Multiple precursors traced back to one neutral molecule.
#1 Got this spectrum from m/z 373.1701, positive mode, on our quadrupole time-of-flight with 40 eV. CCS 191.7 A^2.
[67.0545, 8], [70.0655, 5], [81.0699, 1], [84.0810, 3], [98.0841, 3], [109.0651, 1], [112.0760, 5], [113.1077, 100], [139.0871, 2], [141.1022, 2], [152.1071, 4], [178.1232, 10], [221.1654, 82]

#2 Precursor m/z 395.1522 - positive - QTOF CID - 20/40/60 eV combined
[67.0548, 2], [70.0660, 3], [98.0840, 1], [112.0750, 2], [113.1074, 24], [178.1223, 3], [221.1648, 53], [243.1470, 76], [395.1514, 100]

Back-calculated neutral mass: 372.1628 from 373.1701 as [M+H]+, 372.1630 from 395.1522 as [M+Na]+.
formula: C19H24N4O2S
fragments: from the [M+H]+ precursor, 221.1654 C13H21N2O+, 178.1232 C11H16NO+, 113.1077 C6H13N2+, 70.0655 C4H8N+, 67.0545 C5H7+
smiles: CC(c1nc(-c2cccs2)no1)N1CCN(C(=O)CC2C=CCC2)CC1
